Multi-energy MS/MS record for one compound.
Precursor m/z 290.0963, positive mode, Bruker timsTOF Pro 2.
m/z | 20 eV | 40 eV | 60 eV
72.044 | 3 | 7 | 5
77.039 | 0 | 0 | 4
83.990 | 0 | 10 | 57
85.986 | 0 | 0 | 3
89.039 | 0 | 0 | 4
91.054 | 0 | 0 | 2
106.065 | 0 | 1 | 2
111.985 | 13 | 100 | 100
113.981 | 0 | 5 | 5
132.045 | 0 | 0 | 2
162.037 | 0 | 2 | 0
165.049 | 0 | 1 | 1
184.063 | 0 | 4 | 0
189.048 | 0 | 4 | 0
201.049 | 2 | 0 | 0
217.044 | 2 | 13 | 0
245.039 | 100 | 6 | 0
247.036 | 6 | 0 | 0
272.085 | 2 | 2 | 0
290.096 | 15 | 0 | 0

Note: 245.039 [C12H9N2O2S+] is the top peak at low CE, replaced by 111.985 [C4H2NOS+] once the energy is high.
1. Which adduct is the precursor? [M+H]+
2. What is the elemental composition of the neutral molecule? C14H15N3O2S
3. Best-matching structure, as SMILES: Cc1ccc(NC(=O)c2cscn2)cc1C(=O)N(C)C
